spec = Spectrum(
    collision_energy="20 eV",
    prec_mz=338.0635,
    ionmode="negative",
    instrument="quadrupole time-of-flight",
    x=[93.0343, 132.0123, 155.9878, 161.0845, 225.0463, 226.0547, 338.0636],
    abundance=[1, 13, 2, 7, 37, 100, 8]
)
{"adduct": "[M-H]-", "formula": "C14H17N3O3S2", "precursor_ion": "C14H16N3O3S2-", "fragments": "226.0547 C10H12NO3S-, 132.0123 C4H6NO2S-", "groups": "sulfonamide; benzene ring", "smiles": "Cc1nnc(COc2ccc(S(=O)(=O)NCC3CC3)cc2)s1"}
